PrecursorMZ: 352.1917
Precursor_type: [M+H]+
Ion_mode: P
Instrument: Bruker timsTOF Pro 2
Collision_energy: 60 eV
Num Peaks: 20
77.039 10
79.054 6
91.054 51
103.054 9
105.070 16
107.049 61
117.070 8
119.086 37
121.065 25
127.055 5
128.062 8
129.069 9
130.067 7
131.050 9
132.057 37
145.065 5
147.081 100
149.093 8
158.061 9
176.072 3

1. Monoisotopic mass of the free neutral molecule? 351.1834
2. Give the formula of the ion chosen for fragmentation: C22H26NO3+
3. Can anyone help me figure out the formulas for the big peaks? 147.081 C10H11O+, 107.049 C7H7O+, 91.054 C7H7+
4. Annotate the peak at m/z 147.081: C10H11O+
5. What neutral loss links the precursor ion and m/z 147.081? C12H15NO2
6. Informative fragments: 107.049 = hydroxybenzyl, 91.054 = benzyl/tropylium, 77.039 = phenyl
7. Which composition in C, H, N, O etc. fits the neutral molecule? C22H25NO3
8. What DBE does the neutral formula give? 11
9. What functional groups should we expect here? amide, phenol, benzene ring
10. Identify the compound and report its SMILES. CCOc1ccc2c(c1)CN(C(=O)C1CCCc3c(O)cccc31)CC2
11. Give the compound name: 5-(7-ethoxy-1,2,3,4-tetrahydroisoquinoline-2-carbonyl)-5,6,7,8-tetrahydronaphthalen-1-ol
